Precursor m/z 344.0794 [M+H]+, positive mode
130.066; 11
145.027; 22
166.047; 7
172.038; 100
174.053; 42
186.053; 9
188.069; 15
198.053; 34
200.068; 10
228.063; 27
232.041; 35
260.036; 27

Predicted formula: C13H12F3N5OS. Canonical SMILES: c1(SC2CCN(c3ccc(C(F)(F)F)cc3)C2=O)nnnn1C. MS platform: Bruker timsTOF Pro 2. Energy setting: 40 eV. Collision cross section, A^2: 174.9.
